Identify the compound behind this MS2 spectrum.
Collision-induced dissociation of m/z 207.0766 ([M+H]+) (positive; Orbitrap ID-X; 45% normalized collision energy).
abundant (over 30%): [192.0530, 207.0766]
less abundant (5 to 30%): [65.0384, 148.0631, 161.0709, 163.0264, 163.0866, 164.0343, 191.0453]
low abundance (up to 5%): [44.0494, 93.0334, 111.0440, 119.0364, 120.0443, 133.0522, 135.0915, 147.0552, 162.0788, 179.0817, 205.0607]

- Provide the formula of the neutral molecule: C10H10N2O3
- Identify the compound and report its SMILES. CN(C)c1nc2cc(C(=O)O)ccc2o1
- Name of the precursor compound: 2-(dimethylamino)-1,3-benzoxazole-5-carboxylic acid
